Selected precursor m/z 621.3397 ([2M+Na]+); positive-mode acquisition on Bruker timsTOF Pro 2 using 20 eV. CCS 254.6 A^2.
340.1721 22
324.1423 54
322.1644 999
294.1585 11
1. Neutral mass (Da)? 299.1746
2. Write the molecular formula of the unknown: C16H21N5O
3. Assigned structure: CC1CCCC(NC(=O)c2cccc(-n3cnnn3)c2)C1C
